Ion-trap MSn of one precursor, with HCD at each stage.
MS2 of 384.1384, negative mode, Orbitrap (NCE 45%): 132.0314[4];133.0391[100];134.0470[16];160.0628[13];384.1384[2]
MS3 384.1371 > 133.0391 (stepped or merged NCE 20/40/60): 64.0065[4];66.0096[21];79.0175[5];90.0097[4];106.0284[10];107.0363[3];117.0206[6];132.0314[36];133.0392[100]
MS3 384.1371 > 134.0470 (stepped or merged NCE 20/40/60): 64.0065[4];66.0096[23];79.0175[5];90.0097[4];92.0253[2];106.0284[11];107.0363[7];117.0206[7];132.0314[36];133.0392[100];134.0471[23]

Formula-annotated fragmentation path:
C21H15FN7- -(C16H12FN2)-> C5H3N5-
C21H15FN7- -(C16H11FN2)-> C5H4N5-
adduct: [M-H]-
formula: C21H16FN7
smiles: CC(Nc1ncnc2nc[nH]c12)c1cc2ccc(F)cc2nc1-c1ccccn1
